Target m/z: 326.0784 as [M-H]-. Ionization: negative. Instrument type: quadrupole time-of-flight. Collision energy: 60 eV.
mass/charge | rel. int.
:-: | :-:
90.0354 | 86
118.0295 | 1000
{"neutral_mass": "327.0853", "formula": "C14H15F2N3O2S", "rdbe": "8", "smiles": "Oc1ccc(-c2nnc(N3CCC(O)(C(F)F)CC3)s2)cc1"}
